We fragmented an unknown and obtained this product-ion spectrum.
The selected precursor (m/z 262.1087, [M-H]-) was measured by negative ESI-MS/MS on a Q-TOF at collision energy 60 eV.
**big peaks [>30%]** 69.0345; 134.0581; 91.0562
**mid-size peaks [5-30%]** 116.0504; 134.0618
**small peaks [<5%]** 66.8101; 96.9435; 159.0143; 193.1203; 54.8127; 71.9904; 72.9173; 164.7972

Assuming [M-H]-, what neutral mass results? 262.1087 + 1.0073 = 263.1160 Da.
Formula: C14H17NO4, +0.8 ppm, RDBE 7 (one of 14 candidates at 10 ppm).
The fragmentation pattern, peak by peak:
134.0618 C8H8NO-, loss of C6H8O3
116.0504 C8H6N-, loss of C6H10O4
91.0562 C7H7-, loss of C7H9NO4
69.0345 C4H5O-, loss of C10H11NO3
Each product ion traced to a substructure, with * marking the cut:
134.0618 *N(*)C(=O)c1ccccc1C
91.0562 *c1ccccc1C
So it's c1cccc(C)c1C(=O)N1CCC(O)(C(=O)O)CC1, which fits C14H17NO4.
